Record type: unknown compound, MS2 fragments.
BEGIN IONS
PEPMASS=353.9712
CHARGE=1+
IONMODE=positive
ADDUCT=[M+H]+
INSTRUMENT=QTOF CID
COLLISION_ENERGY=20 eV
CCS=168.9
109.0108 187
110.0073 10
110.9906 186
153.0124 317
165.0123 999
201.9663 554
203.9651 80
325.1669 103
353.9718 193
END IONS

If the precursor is [M+H]+, then M = 353.9712 - 1.0073 = 352.9639 Da.
Elemental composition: C13H9BrFN3OS, +1.6 ppm, RDBE 10.
Fragment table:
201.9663 C7H6BrFN+, loss of C6H4N2OS
165.0123 C7H5N2OS+, loss of C6H5BrFN
153.0124 C6H5N2OS+, loss of C7H5BrFN
This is 2-bromo-6-fluoro-N-{[5-(thiophen-2-yl)-1,3,4-oxadiazol-2-yl]methyl}aniline (C13H9BrFN3OS): Fc1cccc(Br)c1NCc1nnc(-c2cccs2)o1
